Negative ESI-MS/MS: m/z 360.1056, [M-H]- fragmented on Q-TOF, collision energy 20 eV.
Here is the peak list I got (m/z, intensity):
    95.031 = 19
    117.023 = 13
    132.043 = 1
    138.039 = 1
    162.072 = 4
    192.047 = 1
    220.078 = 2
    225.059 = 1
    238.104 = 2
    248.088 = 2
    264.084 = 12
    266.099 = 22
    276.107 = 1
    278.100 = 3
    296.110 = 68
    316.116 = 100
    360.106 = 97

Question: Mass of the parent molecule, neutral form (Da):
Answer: 361.1126
Question: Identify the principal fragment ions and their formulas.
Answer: 316.116 C18H16F2NO2-, 266.099 C17H13FNO-, 95.031 C6H4F-
Question: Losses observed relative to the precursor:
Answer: CO2 (carbon dioxide) to 316.116
Question: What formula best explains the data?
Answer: C19H17F2NO4
Question: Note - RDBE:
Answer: 11
Question: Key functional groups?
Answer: carboxylic acid, amide, benzene ring, aryl fluoride
Question: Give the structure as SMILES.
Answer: O=C(O)c1ccc(C(=O)NCC2CCOC2c2ccc(F)cc2)c(F)c1
Question: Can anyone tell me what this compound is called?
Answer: rac-3-fluoro-4-({[(2R,3S)-2-(4-fluorophenyl)oxolan-3-yl]methyl}carbamoyl)benzoic acid
